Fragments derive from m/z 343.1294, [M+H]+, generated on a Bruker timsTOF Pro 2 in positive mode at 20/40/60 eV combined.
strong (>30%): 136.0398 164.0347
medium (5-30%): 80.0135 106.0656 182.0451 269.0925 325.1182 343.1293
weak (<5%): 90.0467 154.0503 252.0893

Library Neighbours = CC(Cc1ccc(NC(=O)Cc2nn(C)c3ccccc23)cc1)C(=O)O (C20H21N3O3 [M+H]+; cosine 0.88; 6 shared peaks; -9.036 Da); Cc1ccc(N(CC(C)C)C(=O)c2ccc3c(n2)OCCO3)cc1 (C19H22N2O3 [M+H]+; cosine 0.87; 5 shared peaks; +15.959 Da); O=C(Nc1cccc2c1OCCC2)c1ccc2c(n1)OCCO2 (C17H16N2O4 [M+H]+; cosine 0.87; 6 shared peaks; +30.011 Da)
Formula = C18H18N2O5
Fragments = 164.0347 C8H6NO3+; 136.0398 C7H6NO2+; 80.0135 C4H2NO+
Groups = carboxylic acid; amide; benzene ring; pyridine
Smiles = CC(Cc1ccc(NC(=O)c2ccc3c(n2)OCCO3)cc1)C(=O)O
Name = 3-(4-{2H,3H-[1,4]dioxino[2,3-b]pyridine-6-amido}phenyl)-2-methylpropanoic acid
